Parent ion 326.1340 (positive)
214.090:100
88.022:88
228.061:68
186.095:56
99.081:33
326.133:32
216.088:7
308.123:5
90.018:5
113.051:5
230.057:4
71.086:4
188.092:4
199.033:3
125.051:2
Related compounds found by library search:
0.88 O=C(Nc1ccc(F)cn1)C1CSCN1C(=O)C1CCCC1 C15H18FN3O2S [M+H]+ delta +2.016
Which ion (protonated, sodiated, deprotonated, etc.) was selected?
[M+H]+
Neutral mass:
325.1260
Candidate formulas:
C15H20FN3O2S (+2.1 ppm), C12H19ClF3N5 (-4.3 ppm), C15H23N3OS2 (-4.7 ppm), C10H18F3N7S (-9.0 ppm), C13H28NO2PS2 (-9.8 ppm); 46 CHNOPSFCl formulas within 10 ppm
Molecular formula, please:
C15H20FN3O2S
Label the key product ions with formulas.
308.123 C15H19FN3OS+; 228.061 C9H11FN3OS+; 214.090 C10H16NO2S+; 186.095 C9H16NOS+; 113.051 C5H6FN2+; 99.081 C6H11O+; 88.022 C3H6NS+; 71.086 C5H11+
Give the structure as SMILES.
c1cc(NC(=O)C2CSCN2C(=O)CC(C)(C)C)ncc1F
Which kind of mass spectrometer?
Bruker timsTOF Pro 2
Energy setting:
20 eV
Collision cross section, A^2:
175.6
